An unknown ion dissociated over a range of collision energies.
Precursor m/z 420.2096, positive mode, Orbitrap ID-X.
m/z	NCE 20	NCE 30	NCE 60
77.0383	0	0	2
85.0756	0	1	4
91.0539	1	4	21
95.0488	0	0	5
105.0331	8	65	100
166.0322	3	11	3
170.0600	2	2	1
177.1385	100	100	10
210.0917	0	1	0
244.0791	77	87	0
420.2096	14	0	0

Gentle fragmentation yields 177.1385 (C11H17N2+) as the main ion, while stronger fragmentation makes 105.0331 (C7H5O+) the main ion.
1. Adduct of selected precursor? [M+H]+
2. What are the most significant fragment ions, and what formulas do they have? 244.0791 C14H14NOS+; 177.1385 C11H17N2+; 166.0322 C8H8NOS+; 105.0331 C7H5O+; 91.0539 C7H7+
3. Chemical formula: C25H29N3OS
4. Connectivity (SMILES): CCc1cc(CN2CCN(Cc3ccccc3)CC2)c(NC(=O)c2ccccc2)s1
5. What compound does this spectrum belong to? N-{3-[(4-benzylpiperazin-1-yl)methyl]-5-ethylthiophen-2-yl}benzamide
